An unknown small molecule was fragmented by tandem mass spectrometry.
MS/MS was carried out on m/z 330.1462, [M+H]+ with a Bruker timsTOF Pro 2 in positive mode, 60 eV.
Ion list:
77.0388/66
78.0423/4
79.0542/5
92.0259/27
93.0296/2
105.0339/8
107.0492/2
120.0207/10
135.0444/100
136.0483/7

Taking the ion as [M+H]+, the neutral mass is 330.1462 - 1.0073 = 329.1389 Da.
Searched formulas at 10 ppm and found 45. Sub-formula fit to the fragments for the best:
C14H20FN3O5 +0.7 ppm, 100%
C10H19N9O2S +2.1 ppm, 99%
C17H19N3O4 +4.2 ppm, 100%
C14H23N3O4S -6.1 ppm, 100%
C11H20N7O3P +7.3 ppm, 100%
Tied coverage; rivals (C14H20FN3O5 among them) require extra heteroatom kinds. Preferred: C17H19N3O4, +4.2 ppm, RDBE 10.
My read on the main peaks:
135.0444 C8H7O2+, loss of C9H13N3O2; methylenedioxybenzyl or methoxybenzoyl
120.0207 C5H2N3O+, loss of C12H18O3
105.0339 C7H5O+, loss of C10H15N3O3; benzoyl
92.0259 C4H2N3+, loss of C13H18O4
77.0388 C6H5+, loss of C11H15N3O4; phenyl
With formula C17H19N3O4, the structure that explains the spectrum is COc1ccccc1C(=O)N1CCCCC1c1[nH]ncc1C(=O)O.
